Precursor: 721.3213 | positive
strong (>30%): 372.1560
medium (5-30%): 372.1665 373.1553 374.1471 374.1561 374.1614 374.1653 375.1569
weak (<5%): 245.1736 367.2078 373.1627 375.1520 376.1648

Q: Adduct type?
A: [2M+Na]+
Q: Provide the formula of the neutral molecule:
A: C17H24ClN5O
Q: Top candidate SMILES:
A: CN(CC1CCCN(C)C1c1ccnn1C)C(=O)c1cc(Cl)c[nH]1
Q: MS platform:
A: Bruker timsTOF Pro 2
Q: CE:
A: 20 eV
Q: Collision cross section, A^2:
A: 263.7
